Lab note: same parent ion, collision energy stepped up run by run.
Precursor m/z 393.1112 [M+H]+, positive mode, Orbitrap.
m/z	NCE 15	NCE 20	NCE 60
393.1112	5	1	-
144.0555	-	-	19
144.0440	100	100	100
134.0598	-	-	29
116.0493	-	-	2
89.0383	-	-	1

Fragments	144.0440 C9H6NO+
Formula	C21H17ClN4O2
Smiles	O=C(c1cccc2[nH]ccc12)N1CCCC1c1nc(-c2cccc(Cl)c2)no1
Name	4-{2-[3-(3-CHLOROPHENYL)-1,2,4-OXADIAZOL-5-YL]PYRROLIDINE-1-CARBONYL}-1H-INDOLE
